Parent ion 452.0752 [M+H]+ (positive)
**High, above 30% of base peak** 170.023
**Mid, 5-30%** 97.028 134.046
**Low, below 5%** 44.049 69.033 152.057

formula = C13H18ClN7O7S
smiles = c12ncn(C3OC(COS(=O)(=O)NC(=O)C(C)N)C(O)C3O)c1nc(Cl)nc2N
name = Ascamycin
main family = Streptomycetaceae
instrument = Orbitrap ID-X
collision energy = 60% (normalized)
